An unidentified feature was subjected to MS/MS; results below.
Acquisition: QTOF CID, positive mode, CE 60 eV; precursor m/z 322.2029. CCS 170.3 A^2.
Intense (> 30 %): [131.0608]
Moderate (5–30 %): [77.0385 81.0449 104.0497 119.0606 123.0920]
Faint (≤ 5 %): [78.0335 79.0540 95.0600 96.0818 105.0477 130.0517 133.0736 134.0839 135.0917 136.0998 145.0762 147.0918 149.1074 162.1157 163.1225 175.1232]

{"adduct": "[M+H]+", "formula": "C19H23N5", "smiles": "c1cc(CN2CCCC2c2nc3c([nH]2)CCCC3)n2ccnc2c1", "name": "2-[1-({imidazo[1,2-a]pyridin-5-yl}methyl)pyrrolidin-2-yl]-4,5,6,7-tetrahydro-1H-1,3-benzodiazole"}
